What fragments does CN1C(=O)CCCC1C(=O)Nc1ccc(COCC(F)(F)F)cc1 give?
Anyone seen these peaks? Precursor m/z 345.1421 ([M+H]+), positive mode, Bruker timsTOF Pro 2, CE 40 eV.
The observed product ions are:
84.0808 <0.20> (C5H10N+); 106.0654 <0.08> (C7H8N+); 112.0759 <1.00> (C6H10NO+)
CCS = 189.4
